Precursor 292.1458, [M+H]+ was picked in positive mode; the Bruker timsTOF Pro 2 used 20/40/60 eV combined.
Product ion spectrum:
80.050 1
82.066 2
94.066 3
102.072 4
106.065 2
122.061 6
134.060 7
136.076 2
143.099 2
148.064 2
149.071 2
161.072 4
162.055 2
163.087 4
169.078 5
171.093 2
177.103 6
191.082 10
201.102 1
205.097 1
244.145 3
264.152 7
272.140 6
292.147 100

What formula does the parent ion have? C15H19FN3O2+. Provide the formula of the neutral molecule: C15H18FN3O2. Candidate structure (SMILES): CNCC1CC(F)CN1C(=O)c1cc2nc(C)ccc2o1. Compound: {[(2S,4S)-4-fluoro-1-{5-methylfuro[3,2-b]pyridine-2-carbonyl}pyrrolidin-2-yl]methyl}(methyl)amine.
